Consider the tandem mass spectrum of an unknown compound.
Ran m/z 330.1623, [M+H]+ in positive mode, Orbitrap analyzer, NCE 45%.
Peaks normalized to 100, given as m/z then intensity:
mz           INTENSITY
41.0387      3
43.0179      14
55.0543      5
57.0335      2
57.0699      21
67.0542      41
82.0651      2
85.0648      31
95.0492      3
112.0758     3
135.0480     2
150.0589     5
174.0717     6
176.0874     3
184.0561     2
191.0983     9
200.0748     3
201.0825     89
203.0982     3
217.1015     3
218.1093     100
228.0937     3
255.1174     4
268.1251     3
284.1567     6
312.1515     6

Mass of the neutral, [M+H]+ basis: 330.1623 - 1.0073 = 329.1550 Da
Candidate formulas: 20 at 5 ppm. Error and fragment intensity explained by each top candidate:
C9H22F2N7O2P +2.9 ppm, 99%
C18H20FN3O2 +3.2 ppm, 99%
C11H28N3O4PS +3.7 ppm, 69%
C8H18F3N9O2 +4.5 ppm, 97%
Equal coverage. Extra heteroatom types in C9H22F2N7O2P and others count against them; C18H20FN3O2 stands (+3.2 ppm, RDBE 10).
Observed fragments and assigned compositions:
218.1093 C12H13FN3+, loss of C6H8O2
201.0825 C12H10FN2+, loss of C6H11NO2
85.0648 C5H9O+, loss of C13H12FN3O
67.0542 C5H7+, loss of C13H14FN3O2
57.0699 C4H9+, loss of C14H12FN3O2; butyl cation
Which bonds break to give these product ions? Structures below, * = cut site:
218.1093 *Nc1nn(-c2ccc(F)cc2)c2c1CCC2
201.0825 *c1nn(-c2ccc(F)cc2)c2c1CCC2
85.0648 *C1CCOCC1
Formula C18H20FN3O2 - structure O=C(Nc1nn(-c2ccc(F)cc2)c2c1CCC2)C1CCOCC1.
